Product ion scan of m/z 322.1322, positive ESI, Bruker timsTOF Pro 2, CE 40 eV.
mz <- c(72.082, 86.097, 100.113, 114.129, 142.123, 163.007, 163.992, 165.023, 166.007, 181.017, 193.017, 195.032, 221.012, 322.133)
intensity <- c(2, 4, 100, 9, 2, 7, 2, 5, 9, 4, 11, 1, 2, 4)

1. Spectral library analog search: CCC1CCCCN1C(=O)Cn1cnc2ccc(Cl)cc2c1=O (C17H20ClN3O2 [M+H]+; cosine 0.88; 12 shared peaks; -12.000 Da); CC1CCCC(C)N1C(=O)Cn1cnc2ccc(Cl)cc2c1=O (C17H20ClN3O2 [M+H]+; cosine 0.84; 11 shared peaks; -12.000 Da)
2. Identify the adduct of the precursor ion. [M+H]+
3. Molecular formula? C16H20ClN3O2
4. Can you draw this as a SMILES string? CCCN(CCC)C(=O)Cn1cnc2ccc(Cl)cc2c1=O
